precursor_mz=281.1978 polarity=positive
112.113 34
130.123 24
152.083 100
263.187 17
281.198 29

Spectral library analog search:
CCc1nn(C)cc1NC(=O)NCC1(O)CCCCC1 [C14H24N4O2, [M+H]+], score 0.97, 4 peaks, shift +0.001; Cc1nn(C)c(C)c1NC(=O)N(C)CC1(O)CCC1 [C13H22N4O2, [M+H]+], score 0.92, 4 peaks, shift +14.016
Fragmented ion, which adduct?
[M+H]+
Mass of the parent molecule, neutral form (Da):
280.1899
So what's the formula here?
C14H24N4O2
Label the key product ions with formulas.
263.187 C14H23N4O+; 152.083 C7H10N3O+; 130.123 C7H16NO+; 112.113 C7H14N+
Suggested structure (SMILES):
CCc1nn(C)cc1NC(=O)N1CCCC1C(C)(C)O
MS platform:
Bruker timsTOF Pro 2
Collision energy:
20 eV
CCS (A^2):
170.2
